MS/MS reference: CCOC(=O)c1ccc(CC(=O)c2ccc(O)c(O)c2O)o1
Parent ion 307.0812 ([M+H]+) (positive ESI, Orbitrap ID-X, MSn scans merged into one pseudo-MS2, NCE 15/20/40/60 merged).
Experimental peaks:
BIG PEAKS (over 30%): [79.0178 153.0183]
MID-SIZE PEAKS (5 to 30%): [51.0230 53.0386 109.0284 125.0233 261.0399 279.0508]
